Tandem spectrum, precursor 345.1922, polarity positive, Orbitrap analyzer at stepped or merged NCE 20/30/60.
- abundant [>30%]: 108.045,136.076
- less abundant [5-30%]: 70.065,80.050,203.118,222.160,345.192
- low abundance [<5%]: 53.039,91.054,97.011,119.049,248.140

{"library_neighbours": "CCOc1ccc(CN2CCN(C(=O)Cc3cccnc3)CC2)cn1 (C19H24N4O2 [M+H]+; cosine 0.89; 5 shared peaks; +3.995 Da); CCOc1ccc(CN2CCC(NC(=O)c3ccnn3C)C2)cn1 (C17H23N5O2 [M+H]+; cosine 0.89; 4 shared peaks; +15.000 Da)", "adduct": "[M+H]+", "neutral_mass": "344.1848", "formula": "C18H24N4O3", "name": "3-{1-[(6-ETHOXYPYRIDIN-3-YL)METHYL]PYRROLIDIN-3-YL}-1-[(FURAN-2-YL)METHYL]UREA", "smiles": "C1CN(Cc2ccc(OCC)nc2)CC1NC(=O)NCc1ccco1"}
